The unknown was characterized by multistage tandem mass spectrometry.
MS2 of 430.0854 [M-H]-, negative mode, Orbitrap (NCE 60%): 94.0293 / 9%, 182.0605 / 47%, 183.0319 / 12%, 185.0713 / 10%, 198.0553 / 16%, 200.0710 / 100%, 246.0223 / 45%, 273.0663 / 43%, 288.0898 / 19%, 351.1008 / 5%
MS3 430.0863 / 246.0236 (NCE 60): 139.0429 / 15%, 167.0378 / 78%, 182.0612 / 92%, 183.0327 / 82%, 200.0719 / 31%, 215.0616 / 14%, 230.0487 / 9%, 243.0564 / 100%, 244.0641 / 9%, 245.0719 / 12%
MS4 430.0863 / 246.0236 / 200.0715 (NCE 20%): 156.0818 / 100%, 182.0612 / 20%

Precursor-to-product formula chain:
C23H16N3O4S-, minus C11H8N2O gives C12H8NO3S-
Q: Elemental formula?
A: C23H17N3O4S
Q: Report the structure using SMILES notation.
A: CN1C(=O)c2cccc3c(S(=O)(=O)Nc4ccc(Oc5ccncc5)cc4)ccc1c23
